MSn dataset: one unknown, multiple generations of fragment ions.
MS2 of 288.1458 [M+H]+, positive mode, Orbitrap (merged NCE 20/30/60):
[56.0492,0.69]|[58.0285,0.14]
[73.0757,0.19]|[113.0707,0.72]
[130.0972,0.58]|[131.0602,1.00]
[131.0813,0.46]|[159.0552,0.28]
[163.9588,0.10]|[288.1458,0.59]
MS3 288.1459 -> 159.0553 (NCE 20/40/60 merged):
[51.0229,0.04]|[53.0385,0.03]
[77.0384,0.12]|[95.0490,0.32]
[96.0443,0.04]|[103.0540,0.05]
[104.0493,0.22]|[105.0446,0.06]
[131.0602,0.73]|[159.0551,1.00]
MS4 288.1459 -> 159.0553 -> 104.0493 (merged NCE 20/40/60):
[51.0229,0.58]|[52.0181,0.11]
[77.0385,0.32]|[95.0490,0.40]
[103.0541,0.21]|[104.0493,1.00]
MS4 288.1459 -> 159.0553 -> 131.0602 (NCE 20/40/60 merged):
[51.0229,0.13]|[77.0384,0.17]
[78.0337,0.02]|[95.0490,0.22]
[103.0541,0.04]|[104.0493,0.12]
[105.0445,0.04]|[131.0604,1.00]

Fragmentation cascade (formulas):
C14H18N5O2+ -(C5H11N3O)-> C9H7N2O+ -(C2HNO)-> C7H6N+
C14H18N5O2+ -(C5H11N3O)-> C9H7N2O+ -(CO)-> C8H7N2+
formula	C14H17N5O2
smiles	c1n[nH]c2cc(CC(=O)N3CC(NC(=O)NC)C3)ccc12
